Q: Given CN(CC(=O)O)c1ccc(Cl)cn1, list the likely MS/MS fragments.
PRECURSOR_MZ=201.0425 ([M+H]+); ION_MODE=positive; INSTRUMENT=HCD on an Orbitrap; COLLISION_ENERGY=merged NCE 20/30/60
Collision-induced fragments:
strong (>30%): 155.0367 [C7H8ClN2+]
medium (5-30%): 130.0053 201.0422 [C8H10ClN2O2+] 119.0602 [C7H7N2+] 111.9947 [C5H3ClN+] 114.0103 [C5H5ClN+]
weak (<5%): 128.0260 96.0441
